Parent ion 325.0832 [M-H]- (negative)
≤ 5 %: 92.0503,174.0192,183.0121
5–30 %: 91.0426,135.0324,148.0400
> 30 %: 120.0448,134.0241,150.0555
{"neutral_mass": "326.0903", "formula": "C17H14N2O5", "fragments": "150.0555 C8H8NO2-, 134.0241 C7H4NO2-, 120.0448 C7H6NO-", "smiles": "O(C)C(=O)c1ccc(NC(=O)Cn2ccc3occc3c2=O)cc1", "name": "methyl 4-(2-{4-oxo-4H,5H-furo[3,2-c]pyridin-5-yl}acetamido)benzoate", "instrument": "Bruker timsTOF Pro 2", "collision_energy": "40 eV", "ccs": "192.3"}
